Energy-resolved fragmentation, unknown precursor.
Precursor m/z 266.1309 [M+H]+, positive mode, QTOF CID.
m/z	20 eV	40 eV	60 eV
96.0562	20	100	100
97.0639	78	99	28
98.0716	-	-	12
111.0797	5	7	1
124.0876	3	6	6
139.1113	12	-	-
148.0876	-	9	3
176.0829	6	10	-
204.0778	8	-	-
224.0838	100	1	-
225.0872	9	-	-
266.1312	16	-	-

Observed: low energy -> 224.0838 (C10H11FN3O2+) base peak; high energy -> 96.0562 (C4H6N3+) base peak.
MS2 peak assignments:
224.0838 C10H11FN3O2+, 139.1113 C9H15O+, 98.0716 C4H8N3+, 96.0562 C4H6N3+
Which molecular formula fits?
C13H16FN3O2
Proposed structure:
CC(C)Oc1cc(F)ccc1OCc1ncnn1C
Can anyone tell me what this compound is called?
5-{[4-fluoro-2-(propan-2-yloxy)phenoxy]methyl}-1-methyl-1H-1,2,4-triazole
